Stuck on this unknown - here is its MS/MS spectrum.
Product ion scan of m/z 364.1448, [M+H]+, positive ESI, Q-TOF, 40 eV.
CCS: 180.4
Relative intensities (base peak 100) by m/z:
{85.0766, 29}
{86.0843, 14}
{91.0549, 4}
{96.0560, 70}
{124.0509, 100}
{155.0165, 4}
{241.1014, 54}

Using [M+H]+, the arithmetic 364.1448 - 1.0073 gives 363.1375 Da for M.
Accurate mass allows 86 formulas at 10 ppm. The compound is C16H21N5O3S (+2.8 ppm, 9 rings plus double bonds).
Annotated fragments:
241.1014 C11H17N2O2S+, loss of C5H5N3O
155.0165 C7H7O2S+, loss of C9H15N5O
124.0509 C5H6N3O+, loss of C11H16N2O2S
96.0560 C4H6N3+, loss of C12H16N2O3S
91.0549 C7H7+, loss of C9H15N5O3S
86.0843 C4H10N2+, loss of C12H12N3O3S
85.0766 C4H9N2+, loss of C12H13N3O3S
The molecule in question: 1-[4-(4-methylbenzenesulfonyl)piperazin-1-yl]-3-(4H-1,2,4-triazol-3-yl)propan-1-one (C16H21N5O3S), SMILES Cc1ccc(S(=O)(=O)N2CCN(C(=O)CCc3nnc[nH]3)CC2)cc1.
